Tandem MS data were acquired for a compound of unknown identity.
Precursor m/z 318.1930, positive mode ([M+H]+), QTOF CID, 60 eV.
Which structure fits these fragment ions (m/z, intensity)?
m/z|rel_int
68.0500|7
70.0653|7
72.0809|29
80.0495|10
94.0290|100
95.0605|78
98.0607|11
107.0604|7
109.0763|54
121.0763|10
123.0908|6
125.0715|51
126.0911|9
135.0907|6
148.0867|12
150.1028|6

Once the [M+H]+ adduct is accounted for, M = 318.1930 - 1.0073 = 317.1857 Da.
15 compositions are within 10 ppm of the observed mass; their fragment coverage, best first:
C16H23N5O2 +1.7 ppm, 100%
C13H24FN5O3 -1.9 ppm, 97%
C14H28N3O3P -3.5 ppm, 97%
C13H27N5O2S -8.9 ppm, 97%
C14H22F3N5 +9.4 ppm, 85%
Given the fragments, C16H23N5O2 is the most plausible formula (+1.7 ppm; RDBE 8).
Fragment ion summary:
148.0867 C8H10N3+, loss of C8H14N2O2
125.0715 C6H9N2O+, loss of C10H15N3O
109.0763 C6H9N2+, loss of C10H15N3O2
98.0607 C5H8NO+, loss of C11H16N4O
95.0605 C5H7N2+, loss of C11H17N3O2
94.0290 C5H4NO+, loss of C11H20N4O
72.0809 C4H10N+, loss of C12H14N4O2
Proposed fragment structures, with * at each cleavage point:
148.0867 *CN(CC)C(*)c1cnn(C)c1
125.0715 *CNC(=O)c1ccc[nH]1
95.0605 *C(*)c1cnn(C)c1
94.0290 *C(=O)c1ccc[nH]1
The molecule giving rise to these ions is CCN1CCOC(CNC(=O)c2ccc[nH]2)C1c1cnn(C)c1 (C16H23N5O2).
